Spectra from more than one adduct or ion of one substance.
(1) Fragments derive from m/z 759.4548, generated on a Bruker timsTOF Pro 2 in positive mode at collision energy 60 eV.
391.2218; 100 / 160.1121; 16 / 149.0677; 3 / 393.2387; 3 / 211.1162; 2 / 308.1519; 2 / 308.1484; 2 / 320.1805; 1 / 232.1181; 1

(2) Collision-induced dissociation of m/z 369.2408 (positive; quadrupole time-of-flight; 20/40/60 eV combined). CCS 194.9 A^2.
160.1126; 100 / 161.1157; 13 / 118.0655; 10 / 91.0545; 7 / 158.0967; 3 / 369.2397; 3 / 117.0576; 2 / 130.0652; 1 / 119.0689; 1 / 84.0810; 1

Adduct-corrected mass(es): 368.2328 from 759.4548 as [2M+Na]+; 368.2335 from 369.2408 as [M+H]+.
{"formula": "C20H28N6O", "fragments": "from the [M+H]+ precursor, 160.1126 C11H14N+; 158.0967 C11H12N+; 118.0655 C8H8N+; 91.0545 C7H7+", "smiles": "C1CC(n2cc(C(=O)N(C)Cc3ccccc3N3CCCC3)nn2)CCN1"}
